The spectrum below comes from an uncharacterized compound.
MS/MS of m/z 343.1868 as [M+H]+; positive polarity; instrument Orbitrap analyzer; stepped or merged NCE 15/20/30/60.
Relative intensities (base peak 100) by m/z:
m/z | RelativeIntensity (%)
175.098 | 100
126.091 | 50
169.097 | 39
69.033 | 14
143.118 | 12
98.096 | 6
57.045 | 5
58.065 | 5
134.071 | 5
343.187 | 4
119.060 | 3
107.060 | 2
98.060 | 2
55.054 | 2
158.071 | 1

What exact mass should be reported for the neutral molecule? 342.1804. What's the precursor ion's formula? C17H23N6O2+. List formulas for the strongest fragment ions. 175.098 C9H11N4+; 169.097 C8H13N2O2+; 143.118 C7H15N2O+; 126.091 C7H12NO+; 98.096 C6H12N+; 69.033 C4H5O+; 58.065 C3H8N+; 57.045 C2H5N2+. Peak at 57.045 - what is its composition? C2H5N2+. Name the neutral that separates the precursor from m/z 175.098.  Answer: C8H12N2O2. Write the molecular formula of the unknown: C17H22N6O2. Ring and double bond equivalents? 10. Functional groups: lactam, urea, benzene ring. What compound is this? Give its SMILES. N(C(=O)Nc1cccc(-c2n[nH]c(C)n2)c1)C(C)CN1CCCC1=O.
